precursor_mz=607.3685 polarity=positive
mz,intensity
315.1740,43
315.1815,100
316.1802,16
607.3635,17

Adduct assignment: [2M+Na]+
Which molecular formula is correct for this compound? C15H24N4O2
Precursor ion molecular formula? C30H48N8NaO4+
Instrument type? Bruker timsTOF Pro 2
Collision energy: 20 eV
Collision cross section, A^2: 236.4
